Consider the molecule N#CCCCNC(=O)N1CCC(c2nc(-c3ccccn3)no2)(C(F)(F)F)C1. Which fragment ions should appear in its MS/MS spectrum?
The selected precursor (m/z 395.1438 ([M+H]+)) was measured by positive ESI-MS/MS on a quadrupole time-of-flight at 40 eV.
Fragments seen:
BIG PEAKS, above 30% of base peak: m/z 78.034 [C5H4N+], 146.036, 245.084 [C12H10FN4O+], 265.090 [C12H11F2N4O+]
MID-SIZE PEAKS, 5-30%: m/z 111.055 [C5H7N2O+], 132.056 [C7H6N3+], 311.075 [C13H10F3N4O2+]
SMALL PEAKS, below 5%: m/z 126.035
